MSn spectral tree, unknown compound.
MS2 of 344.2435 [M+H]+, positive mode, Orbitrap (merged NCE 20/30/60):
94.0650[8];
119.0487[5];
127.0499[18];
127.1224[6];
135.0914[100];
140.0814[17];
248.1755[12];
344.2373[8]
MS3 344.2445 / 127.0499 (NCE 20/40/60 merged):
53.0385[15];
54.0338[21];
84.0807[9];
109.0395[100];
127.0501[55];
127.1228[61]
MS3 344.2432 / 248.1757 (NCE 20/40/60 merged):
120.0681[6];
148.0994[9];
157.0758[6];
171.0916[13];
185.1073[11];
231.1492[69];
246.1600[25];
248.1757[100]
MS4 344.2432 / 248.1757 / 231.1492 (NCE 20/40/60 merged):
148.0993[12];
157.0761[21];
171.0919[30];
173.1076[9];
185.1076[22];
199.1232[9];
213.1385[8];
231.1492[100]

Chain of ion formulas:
C19H30N5O+, minus C5H8N2 gives C14H22N3O+, minus H3N gives C14H19N2O+
Q: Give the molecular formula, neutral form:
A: C19H29N5O
Q: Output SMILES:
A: N(C)(C(=O)c1cc(C)nn1C(CC)CC)C1CCCc2c1cnn2C
